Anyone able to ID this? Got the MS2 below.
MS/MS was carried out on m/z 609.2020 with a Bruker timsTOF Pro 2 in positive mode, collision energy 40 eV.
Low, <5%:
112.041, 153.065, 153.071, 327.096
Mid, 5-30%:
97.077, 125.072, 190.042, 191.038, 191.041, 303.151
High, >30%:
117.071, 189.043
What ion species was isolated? [2M+H]+
Calculate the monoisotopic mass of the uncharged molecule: 304.0979
What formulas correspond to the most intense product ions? 189.043 C7H10ClN2O2+; 153.065 C7H9N2O2+; 125.072 C6H9N2O+; 117.071 C9H9+
Label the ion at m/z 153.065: C7H9N2O2+
Which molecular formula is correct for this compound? C16H17ClN2O2
Sum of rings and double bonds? 9
Write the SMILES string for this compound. Cc1noc(Cl)c1CC(=O)N(C)C1CCc2ccccc21
